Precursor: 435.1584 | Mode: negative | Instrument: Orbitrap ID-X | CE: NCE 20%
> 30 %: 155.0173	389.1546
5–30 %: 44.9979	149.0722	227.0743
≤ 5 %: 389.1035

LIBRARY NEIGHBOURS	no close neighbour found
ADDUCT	[M+HCOO]-
NEUTRAL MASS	390.1604
CANDIDATE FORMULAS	C21H19FN6O (-0.6 ppm), C15H33Cl2N2O3P (-1.0 ppm), C10H28Cl2N10S (+1.5 ppm); 61 CHNOPSFCl formulas within 5 ppm
FORMULA	C21H19FN6O
PRECURSOR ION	C22H20FN6O3-
FRAGMENTS	389.1546 C21H18FN6O-; 227.0743 C12H8FN4-; 149.0722 C8H9N2O-
NEUTRAL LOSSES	CH2O2 (formic acid from the adduct) to 389.1546
SMILES	O=C(CCNc1c(-c2ccc(F)cc2)nc2cnccn12)NCc1ccccn1
NAME	3-{[2-(4-FLUOROPHENYL)IMIDAZO[1,2-A]PYRAZIN-3-YL]AMINO}-N-[(PYRIDIN-2-YL)METHYL]PROPANAMIDE
